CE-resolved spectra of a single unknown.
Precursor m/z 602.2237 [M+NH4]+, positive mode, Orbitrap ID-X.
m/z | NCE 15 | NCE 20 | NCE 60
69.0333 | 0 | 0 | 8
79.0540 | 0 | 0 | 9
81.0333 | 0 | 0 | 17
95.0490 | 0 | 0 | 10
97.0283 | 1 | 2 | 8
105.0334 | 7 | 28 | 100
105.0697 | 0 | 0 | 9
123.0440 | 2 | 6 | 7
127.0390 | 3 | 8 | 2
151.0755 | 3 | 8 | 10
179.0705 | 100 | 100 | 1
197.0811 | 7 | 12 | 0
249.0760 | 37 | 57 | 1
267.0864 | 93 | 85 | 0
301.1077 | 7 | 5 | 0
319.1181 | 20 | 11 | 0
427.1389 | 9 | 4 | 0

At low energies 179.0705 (C10H11O3+) dominates the spectrum; 105.0334 (C7H5O+) does so at high energies.
{"formula": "C30H32O12", "class": "Lipids and lipid-like molecules > Prenol lipids > Terpene glycosides", "np_class": "Terpenoids / Monoterpenoids / Pinane monoterpenoids", "name": "Benzoylpaeoniflorin", "smiles": "CC12CC3(O)OC(O1)C1(COC(=O)c4ccccc4)C3CC21OC1OC(COC(=O)c2ccccc2)C(O)C(O)C1O"}
